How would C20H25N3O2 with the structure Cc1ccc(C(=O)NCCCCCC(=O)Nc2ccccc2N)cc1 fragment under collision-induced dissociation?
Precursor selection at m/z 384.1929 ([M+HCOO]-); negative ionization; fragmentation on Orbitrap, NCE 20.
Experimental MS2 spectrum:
Big peaks (over 30%): 320.1753 [C20H22N3O-], 338.1859 [C20H24N3O2-]
Mid-size peaks (5 to 30%): 44.9978
